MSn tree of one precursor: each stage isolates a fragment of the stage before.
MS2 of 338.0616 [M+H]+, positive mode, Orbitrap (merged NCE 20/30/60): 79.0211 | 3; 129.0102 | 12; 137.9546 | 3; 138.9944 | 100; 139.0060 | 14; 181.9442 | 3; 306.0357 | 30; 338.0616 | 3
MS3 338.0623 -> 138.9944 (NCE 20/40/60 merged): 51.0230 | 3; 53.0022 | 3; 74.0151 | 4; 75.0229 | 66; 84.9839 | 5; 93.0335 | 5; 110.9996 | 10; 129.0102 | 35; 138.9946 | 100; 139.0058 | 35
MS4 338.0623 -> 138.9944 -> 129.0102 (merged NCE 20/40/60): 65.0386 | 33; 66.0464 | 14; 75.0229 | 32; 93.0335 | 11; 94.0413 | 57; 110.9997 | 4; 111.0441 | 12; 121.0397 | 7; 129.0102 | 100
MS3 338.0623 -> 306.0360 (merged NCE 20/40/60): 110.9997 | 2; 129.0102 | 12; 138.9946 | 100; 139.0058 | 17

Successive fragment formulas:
C16H17ClNO3S+ -(C9H13NO2S)-> C7H4ClO+
C16H17ClNO3S+ -(CH4O)-> C15H13ClNO2S+
{"formula": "C16H16ClNO3S", "smiles": "CCc1c(C)sc(NC(=O)c2ccc(Cl)cc2)c1C(=O)OC"}
